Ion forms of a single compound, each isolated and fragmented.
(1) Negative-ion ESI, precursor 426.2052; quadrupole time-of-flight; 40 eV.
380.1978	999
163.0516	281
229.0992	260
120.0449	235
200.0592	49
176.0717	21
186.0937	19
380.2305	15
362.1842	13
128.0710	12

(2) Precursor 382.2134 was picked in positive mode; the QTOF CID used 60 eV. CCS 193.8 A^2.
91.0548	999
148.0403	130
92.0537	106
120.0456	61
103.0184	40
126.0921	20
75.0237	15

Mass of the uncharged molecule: 381.2070 from 426.2052 as [M+HCOO]-; 381.2061 from 382.2134 as [M+H]+.
Identify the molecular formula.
C22H27N3O3
Can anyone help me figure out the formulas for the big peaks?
from the [M+H]+ precursor, 148.0403 C8H6NO2+, 120.0456 C7H6NO+, 103.0184 C7H3O+, 91.0548 C7H7+
Structure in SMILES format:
CCC(NC(=O)c1cccc(C(N)=O)c1)C1CN(Cc2ccccc2)CCO1
